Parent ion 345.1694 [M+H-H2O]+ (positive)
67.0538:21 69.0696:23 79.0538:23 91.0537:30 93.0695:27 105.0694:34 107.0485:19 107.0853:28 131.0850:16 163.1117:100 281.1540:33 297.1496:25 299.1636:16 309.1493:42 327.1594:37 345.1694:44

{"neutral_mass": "362.1729", "formula": "C20H26O6", "np_class": "Terpenoids / Diterpenoids", "groups": "lactone; ketone; alcohol", "name": "Nodosin", "smiles": "C=C1C(=O)C23CC1CC(O)C2C12COC(O)C1C(C)(C)CCC2OC3=O", "instrument": "Orbitrap ID-X", "collision_energy": "stepped or merged NCE 20/30/60"}
